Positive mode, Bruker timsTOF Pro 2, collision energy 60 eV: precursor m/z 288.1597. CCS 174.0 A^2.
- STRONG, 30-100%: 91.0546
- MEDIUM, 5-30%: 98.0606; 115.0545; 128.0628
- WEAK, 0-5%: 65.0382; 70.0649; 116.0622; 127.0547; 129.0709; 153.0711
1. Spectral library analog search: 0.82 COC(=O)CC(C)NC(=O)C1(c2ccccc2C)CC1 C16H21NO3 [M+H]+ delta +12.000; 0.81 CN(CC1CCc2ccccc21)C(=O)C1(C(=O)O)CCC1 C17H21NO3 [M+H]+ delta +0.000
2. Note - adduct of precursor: [M+H]+
3. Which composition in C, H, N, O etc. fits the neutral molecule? C17H21NO3
4. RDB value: 8
5. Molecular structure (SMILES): O=C(CC1CC(c2ccccc2)C1)NC1CC(C(=O)O)C1
